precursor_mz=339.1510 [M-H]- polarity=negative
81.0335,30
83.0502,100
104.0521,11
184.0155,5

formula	C20H21FN2O2
groups	amide; lactam; benzene ring; aryl fluoride
name	N-(4-fluoro-2-methylphenyl)-2-(2-oxopiperidin-1-yl)-2-phenylacetamide
smiles	Cc1cc(F)ccc1NC(=O)C(c1ccccc1)N1CCCCC1=O
instrument	Bruker timsTOF Pro 2
collision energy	40 eV
ccs	184.2
